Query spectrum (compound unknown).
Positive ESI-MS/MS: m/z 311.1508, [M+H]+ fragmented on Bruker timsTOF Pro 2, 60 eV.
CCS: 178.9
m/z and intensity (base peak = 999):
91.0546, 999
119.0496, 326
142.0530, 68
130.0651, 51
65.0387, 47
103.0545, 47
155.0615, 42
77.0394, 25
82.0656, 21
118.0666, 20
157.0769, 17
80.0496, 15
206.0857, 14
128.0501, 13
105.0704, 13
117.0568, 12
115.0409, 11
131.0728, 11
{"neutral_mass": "310.1430", "precursor_ion": "C17H19N4O2+", "fragments": "142.0530 C9H6N2+; 130.0651 C9H8N+; 91.0546 C7H7+", "diagnostic_ions": "77.0394 = phenyl", "formula": "C17H18N4O2", "rdbe": "11", "groups": "amide, nitrile, benzene ring, piperidine", "name": "1-[4-cyano-2-(4-methylphenyl)-1,3-oxazol-5-yl]piperidine-4-carboxamide", "smiles": "Cc1ccc(-c2nc(C#N)c(N3CCC(C(N)=O)CC3)o2)cc1"}
